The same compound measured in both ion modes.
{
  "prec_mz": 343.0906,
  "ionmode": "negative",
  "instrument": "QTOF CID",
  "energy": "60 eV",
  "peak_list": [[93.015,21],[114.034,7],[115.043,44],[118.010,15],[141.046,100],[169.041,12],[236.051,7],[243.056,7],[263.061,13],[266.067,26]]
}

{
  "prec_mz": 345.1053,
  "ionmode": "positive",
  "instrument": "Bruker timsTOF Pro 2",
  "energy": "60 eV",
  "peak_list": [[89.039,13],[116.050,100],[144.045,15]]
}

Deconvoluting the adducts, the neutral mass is 344.0979 from 343.0906 as [M-H]-; 344.0980 from 345.1053 as [M+H]+.
- Formula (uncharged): C18H14F2N2O3
- What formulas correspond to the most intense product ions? from the [M-H]- precursor, 263.061 C16H8FN2O-, 169.041 C10H5N2O-, 141.046 C9H5N2-, 118.010 C7HFN-, 115.043 C8H5N-
- Name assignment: methyl 2-(2,4-difluorophenyl)-2-[(1H-indol-4-yl)formamido]acetate
- Structure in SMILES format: COC(=O)C(NC(=O)c1cccc2[nH]ccc12)c1ccc(F)cc1F
